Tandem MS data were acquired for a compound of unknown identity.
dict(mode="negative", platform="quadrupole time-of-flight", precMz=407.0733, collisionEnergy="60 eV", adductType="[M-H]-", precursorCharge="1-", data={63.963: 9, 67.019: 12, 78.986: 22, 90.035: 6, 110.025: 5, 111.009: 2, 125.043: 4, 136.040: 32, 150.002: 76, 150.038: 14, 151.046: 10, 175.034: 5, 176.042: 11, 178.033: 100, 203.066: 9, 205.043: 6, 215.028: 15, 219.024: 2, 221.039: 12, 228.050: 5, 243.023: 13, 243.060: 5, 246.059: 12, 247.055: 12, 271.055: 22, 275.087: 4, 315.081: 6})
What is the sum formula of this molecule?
C18H20N2O5S2
Write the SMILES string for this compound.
O=C(Nc1sc2c(c1C(=O)NC1CCS(=O)(=O)C1)CCCC2)c1ccco1
